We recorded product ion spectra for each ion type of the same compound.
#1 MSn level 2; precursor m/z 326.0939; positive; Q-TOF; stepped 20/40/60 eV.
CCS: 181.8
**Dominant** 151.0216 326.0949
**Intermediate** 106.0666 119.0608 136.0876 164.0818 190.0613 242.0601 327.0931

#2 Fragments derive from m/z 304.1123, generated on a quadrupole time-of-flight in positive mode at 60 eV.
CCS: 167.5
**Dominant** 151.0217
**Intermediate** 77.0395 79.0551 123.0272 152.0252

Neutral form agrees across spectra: 303.1047 from 326.0939 as [M+Na]+; 303.1050 from 304.1123 as [M+H]+.
1. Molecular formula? C15H17N3O2S
2. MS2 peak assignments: from the [M+Na]+ precursor, 242.0601 C12H13NNaOS+; 164.0818 C8H10N3O+; 151.0216 C8H7OS+; 136.0876 C7H10N3+; 119.0608 C7H7N2+
3. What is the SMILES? Cc1nc(C2CCCN2C(=O)c2cc3c(s2)CCC3)no1
